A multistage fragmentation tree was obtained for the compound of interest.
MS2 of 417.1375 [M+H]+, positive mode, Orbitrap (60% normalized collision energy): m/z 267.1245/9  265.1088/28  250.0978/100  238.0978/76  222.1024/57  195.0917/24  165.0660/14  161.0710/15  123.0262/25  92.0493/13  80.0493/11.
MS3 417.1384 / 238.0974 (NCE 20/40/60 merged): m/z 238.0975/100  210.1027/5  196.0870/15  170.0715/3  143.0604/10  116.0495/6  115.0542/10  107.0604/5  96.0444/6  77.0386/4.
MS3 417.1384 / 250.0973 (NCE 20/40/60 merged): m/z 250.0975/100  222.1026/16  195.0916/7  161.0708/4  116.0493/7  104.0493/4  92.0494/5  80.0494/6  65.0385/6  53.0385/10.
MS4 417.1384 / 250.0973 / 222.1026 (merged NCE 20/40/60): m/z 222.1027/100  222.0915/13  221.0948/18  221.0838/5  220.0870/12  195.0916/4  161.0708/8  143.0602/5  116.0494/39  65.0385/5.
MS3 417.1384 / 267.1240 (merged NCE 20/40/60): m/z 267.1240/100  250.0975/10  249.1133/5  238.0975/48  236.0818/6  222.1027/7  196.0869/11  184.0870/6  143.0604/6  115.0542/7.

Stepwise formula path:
C23H21N4O2S+, minus C9H9NOS gives C14H12N3O+
C23H21N4O2S+, minus C8H9NOS gives C15H12N3O+, minus CO gives C14H12N3+
C23H21N4O2S+, minus C8H6OS gives C15H15N4O+
{"formula": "C23H20N4O2S", "smiles": "n1c2c(c(=O)n3[nH]c(-c4ccccc4)cc13)CN(C(=O)CSc1ccccc1)CC2"}
